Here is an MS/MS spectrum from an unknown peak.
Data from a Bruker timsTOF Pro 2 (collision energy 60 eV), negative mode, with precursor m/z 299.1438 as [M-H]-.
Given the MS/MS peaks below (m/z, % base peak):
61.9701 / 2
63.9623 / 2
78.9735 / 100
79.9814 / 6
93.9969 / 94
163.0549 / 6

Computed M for [M-H]-: 299.1438 + 1.0073 = 300.1511
The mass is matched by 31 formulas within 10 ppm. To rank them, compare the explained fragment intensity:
C14H24N2O3S +1.0 ppm, 100%
C11H25FN2O4S -2.8 ppm, 100%
C15H25O4P +6.8 ppm, 95%
C8H25N6O2PS +4.5 ppm, 52%
C12H18F2N6O +0.2 ppm, 48%
Candidate C14H24N2O3S preferred (+1.0 ppm, RDBE 4); candidates such as C11H25FN2O4S achieve the same coverage only with more heteroatom kinds.
Product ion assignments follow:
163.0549 C5H11N2O2S-, loss of C9H12O
93.9969 CH4NO2S-, loss of C13H19NO
79.9814 H2NO2S-, loss of C14H21NO
78.9735 HNO2S-, loss of C14H22NO
Candidate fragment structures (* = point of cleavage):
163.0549 *N1CCCC1CS(N)(=O)=O
93.9969 *CS(N)(=O)=O
79.9814 *S(N)(=O)=O
78.9735 *S(N)(=O)=O
The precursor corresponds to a C14H24N2O3S species with structure NS(=O)(=O)CC1CCCN1C(=O)CC1CC2CCC1C2.
